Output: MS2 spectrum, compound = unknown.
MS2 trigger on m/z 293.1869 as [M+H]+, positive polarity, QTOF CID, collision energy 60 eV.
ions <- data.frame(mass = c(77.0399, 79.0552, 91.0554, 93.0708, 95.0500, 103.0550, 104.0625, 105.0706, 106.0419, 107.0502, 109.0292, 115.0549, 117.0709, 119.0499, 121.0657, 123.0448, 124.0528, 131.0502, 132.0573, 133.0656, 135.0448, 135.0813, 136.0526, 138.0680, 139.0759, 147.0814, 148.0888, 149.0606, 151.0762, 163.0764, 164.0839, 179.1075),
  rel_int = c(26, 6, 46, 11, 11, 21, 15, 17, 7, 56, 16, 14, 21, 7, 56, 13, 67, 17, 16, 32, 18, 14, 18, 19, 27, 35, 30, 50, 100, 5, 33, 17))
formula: C16H24N2O3
smiles: COc1ccc(C(C)(C)C(=O)N2CCC(N)C2)cc1OC
